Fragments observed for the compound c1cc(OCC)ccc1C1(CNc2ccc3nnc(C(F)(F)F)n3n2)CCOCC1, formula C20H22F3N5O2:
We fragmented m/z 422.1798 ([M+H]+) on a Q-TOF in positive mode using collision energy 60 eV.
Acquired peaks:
107.049:479[C7H7O+] 127.055:61[C10H7+] 128.031:62 133.065:58[C9H9O+] 135.081:76[C9H11O+] 141.026:90 144.057:45 145.065:131[C10H9O+] 147.081:81[C10H11O+] 156.037:96 169.033:225[C6H3F2N4+] 175.036:48 184.044:540 189.039:430[C6H4F3N4+] 204.050:999[C6H5F3N5+] 216.050:61[C7H5F3N5+]
